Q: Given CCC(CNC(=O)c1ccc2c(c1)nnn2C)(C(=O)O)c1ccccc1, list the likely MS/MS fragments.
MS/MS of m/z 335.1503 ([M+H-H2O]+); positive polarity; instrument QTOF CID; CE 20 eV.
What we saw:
160.0509 100 C8H6N3O+
307.1527 25 C18H19N4O+
160.0541 14
177.0774 7 C8H9N4O+
132.0402 5 C6H4N4+
161.0481 3
91.0534 3 C7H7+
CCS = 179.1
